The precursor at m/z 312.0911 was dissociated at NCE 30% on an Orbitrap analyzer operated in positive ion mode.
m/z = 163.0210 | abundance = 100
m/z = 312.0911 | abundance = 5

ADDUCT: [M+H]+
FORMULA: C15H13N5OS
FRAGMENTS: 163.0210 C9H7OS+
GROUPS: furan; thiophene; pyrimidine
SMILES: c1sc(CNc2cc(C)nc3ncnn23)cc1-c1ccco1
